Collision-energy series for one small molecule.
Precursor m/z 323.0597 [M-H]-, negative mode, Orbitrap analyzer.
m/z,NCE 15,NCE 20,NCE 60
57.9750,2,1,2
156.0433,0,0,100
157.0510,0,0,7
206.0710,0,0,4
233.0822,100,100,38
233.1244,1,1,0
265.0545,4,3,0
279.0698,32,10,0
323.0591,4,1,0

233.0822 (C14H9N4-) rules the low-energy spectrum, and 156.0433 (C8H4N4-) rules the high-energy one.
Which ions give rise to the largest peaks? 279.0698 C15H11N4S-; 233.0822 C14H9N4-; 156.0433 C8H4N4-. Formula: C16H12N4O2S. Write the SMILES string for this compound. O=C(O)CSc1nnc2n(-c3ccccc3)c3ccccc3n12.
